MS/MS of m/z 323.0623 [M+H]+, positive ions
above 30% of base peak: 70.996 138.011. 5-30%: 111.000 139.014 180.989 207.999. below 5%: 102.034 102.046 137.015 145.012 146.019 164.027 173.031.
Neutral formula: C15H15ClN2O2S. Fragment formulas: 207.999 C10H7ClNS+; 111.000 C6H4Cl+. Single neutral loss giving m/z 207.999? C5H9NO2. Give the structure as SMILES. O=C(O)C1CCCN1Cc1csc(-c2ccc(Cl)cc2)n1. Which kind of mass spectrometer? Bruker timsTOF Pro 2. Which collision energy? 60 eV. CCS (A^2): 173.3.
